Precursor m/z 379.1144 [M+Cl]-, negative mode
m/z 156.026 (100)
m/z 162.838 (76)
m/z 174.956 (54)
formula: C18H18F2N4O
smiles: CCCn1c(CCNC(=O)c2cc(F)cc(F)c2)nc2cccnc21
name: 3,5-DIFLUORO-N-(2-{3-PROPYL-3H-IMIDAZO[4,5-B]PYRIDIN-2-YL}ETHYL)BENZAMIDE
instrument: Orbitrap ID-X
collision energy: NCE 20%
